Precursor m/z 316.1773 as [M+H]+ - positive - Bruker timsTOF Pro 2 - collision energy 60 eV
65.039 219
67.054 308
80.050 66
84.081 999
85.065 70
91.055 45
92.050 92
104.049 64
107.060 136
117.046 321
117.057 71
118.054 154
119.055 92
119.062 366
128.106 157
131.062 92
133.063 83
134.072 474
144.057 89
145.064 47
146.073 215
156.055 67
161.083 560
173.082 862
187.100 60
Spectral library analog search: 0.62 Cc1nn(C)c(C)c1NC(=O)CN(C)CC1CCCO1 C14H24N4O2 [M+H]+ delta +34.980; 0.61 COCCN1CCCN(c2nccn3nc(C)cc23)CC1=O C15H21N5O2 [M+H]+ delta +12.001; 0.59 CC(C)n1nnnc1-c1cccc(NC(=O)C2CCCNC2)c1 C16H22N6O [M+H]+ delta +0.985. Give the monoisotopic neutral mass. 315.1695. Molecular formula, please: C16H21N5O2. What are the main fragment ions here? 173.082 C9H9N4+; 161.083 C8H9N4+; 84.081 C5H10N+. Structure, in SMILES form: CC(NC1CCOCC1)C(=O)Nc1ccc(-n2cncn2)cc1.
